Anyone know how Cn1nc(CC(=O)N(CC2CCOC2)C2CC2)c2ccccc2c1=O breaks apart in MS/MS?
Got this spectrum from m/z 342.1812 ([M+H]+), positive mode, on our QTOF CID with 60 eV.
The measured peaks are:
77.039 / 0.10
89.039 / 0.06
91.055 / 0.17
102.047 / 0.05
103.055 / 0.22
104.026 / 0.09
105.033 / 0.06
116.050 / 0.32
117.057 / 0.16
118.042 / 0.09
118.065 / 0.17
128.050 / 0.21
130.030 / 0.08
144.045 / 0.20
145.053 / 0.48
145.077 / 0.12
146.061 / 1.00
155.061 / 0.47
171.056 / 0.07
173.071 / 0.31
CCS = 182.4
